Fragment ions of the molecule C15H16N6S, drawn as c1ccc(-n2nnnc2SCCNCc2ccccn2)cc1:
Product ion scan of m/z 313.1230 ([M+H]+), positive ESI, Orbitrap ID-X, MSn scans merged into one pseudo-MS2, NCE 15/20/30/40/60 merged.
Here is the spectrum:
65.038 0.268
92.049 0.096 C6H6N+
93.057 0.342 C6H7N+
107.060 0.594 C6H7N2+
110.060 0.846
118.052 0.153
121.076 1.000 C7H9N2+
135.092 0.319 C8H11N2+
137.017 0.103
164.028 0.162
167.064 0.630 C8H11N2S+
168.072 0.102 C8H12N2S+
192.059 0.955
220.065 0.222 C9H10N5S+
270.106 0.530
313.123 0.120 C15H17N6S+
